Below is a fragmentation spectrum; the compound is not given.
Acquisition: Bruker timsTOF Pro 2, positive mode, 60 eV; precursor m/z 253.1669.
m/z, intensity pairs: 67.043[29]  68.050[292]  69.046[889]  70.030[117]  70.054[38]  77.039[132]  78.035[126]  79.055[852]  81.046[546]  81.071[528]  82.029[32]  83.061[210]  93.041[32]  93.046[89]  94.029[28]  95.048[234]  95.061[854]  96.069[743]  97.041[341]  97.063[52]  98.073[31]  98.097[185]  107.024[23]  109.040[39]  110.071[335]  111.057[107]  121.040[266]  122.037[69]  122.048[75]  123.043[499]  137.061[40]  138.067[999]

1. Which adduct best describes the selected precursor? [M+H]+
2. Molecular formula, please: C12H20N4O2
3. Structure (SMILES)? Cc1nn(C)cc1NC(=O)NC1CCCCC1O
